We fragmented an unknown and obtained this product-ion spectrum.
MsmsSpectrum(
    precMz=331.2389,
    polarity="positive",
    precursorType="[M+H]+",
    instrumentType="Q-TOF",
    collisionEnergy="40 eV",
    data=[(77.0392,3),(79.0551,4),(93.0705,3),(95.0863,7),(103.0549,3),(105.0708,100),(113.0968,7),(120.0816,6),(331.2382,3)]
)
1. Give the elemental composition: C20H30N2O2
2. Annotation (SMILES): CC(C)C1OCCC1C(=O)NCc1cccc(CN2CCCC2)c1
